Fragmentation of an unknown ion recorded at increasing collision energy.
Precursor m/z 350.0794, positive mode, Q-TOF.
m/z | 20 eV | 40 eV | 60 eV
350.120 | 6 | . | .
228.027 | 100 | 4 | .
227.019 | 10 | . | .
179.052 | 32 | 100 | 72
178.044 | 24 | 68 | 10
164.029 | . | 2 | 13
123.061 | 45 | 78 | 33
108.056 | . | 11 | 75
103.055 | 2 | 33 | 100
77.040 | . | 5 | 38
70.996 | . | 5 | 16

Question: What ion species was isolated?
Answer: [M+H]+
Question: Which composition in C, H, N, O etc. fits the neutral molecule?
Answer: C16H16FN3OS2
Question: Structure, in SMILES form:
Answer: CC(c1ccccc1F)S(=O)Cc1csc(-c2cnn(C)c2)n1
